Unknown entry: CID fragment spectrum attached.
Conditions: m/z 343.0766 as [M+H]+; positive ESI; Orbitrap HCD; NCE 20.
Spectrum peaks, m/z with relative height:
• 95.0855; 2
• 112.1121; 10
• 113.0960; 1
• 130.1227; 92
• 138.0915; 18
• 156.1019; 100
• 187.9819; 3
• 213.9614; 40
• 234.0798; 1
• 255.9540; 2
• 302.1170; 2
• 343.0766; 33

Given [M+H]+, one obtains M = 343.0766 - 1.0073 = 342.0693 Da.
The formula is C13H19BrN4O2 (+0.5 ppm, RDBE 6).
Annotated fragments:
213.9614 C6H5BrN3O+, loss of C7H15NO
156.1019 C8H14NO2+, loss of C5H6BrN3
138.0915 C8H12NO+, loss of C5H8BrN3O
130.1227 C7H16NO+, loss of C6H4BrN3O
112.1121 C7H14N+, loss of C6H6BrN3O2
Substructures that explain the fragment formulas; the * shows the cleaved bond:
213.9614 *C(=O)NCc1ncc(Br)cn1
156.1019 *C(=O)N1CCC(O)C(C)(C)C1
138.0915 *C(=O)N1CCC(*)C(C)(C)C1
130.1227 *N1CCC(O)C(C)(C)C1
Correct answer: CC1(C)CN(C(=O)NCc2ncc(Br)cn2)CCC1O with formula C13H19BrN4O2
